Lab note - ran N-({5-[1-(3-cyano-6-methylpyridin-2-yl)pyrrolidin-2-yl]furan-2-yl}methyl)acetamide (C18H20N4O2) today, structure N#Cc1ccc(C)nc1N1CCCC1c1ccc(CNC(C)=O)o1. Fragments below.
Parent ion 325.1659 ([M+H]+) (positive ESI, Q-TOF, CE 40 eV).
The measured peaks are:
77.038   5% [C6H5+]
79.054   10% [C6H7+]
91.054   5% [C7H7+]
103.054   9% [C8H7+]
105.070   43% [C8H9+]
117.045   6% [C7H5N2+]
121.065   6% [C8H9O+]
133.065   62% [C9H9O+]
146.072   25% [C8H8N3+]
150.092   7% [C9H12NO+]
159.092   8% [C10H11N2+]
169.076   23% [C11H9N2+]
186.103   100% [C11H12N3+]
238.134   8% [C15H16N3+]
CCS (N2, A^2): 171.2
